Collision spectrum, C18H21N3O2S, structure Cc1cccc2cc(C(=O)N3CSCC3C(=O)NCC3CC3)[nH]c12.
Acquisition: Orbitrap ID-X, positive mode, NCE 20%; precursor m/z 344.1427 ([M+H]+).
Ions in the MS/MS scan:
dominant, over 30%	158.0602
intermediate, 5 to 30%	273.0697,245.0747
minor, up to 5%	216.0481
